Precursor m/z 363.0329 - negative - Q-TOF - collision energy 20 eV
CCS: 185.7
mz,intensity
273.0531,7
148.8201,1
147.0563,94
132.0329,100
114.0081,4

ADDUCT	[M-H]-
NEUTRAL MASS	364.0397
CANDIDATE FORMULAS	C15H13ClN4O3S (+1.3 ppm), C21H13FOS2 (+2.7 ppm), C11H12F4O9 (-4.3 ppm), C12H12Cl2F2N6O (-4.4 ppm), C16H14ClN2O4P (+6.1 ppm); 168 CHNOPSFCl formulas within 10 ppm
FORMULA	C15H13ClN4O3S
GROUPS	sulfone, methoxy, benzene ring, aryl chloride
SMILES	COc1ccc(-n2nnnc2S(=O)(=O)Cc2cccc(Cl)c2)cc1
